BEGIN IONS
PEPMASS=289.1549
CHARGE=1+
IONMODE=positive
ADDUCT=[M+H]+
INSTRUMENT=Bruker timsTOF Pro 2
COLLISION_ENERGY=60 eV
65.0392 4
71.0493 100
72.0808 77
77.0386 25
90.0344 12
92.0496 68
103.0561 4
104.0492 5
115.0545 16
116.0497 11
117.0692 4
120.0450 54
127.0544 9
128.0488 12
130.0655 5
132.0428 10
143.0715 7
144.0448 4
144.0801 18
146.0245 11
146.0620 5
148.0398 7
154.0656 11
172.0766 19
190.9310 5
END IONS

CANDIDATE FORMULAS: C16H20N2O3 (+0.8 ppm), C14H22F2N2S (+1.6 ppm), C13H24ClF3O (+2.9 ppm), C10H22F2N2O5 (-7.1 ppm), C14H17FN6 (-7.8 ppm); 20 CHNOPSFCl formulas within 10 ppm
FORMULA: C16H20N2O3
FRAGMENTS: 120.0450 C7H6NO+; 92.0496 C6H6N+; 77.0386 C6H5+; 72.0808 C4H10N+; 71.0493 C4H7O+
RDBE: 8
SMILES: O=C(Nc1ccccc1C(=O)N1CCCC1)C1CCCO1
NAME: N-[2-(pyrrolidine-1-carbonyl)phenyl]oxolane-2-carboxamide
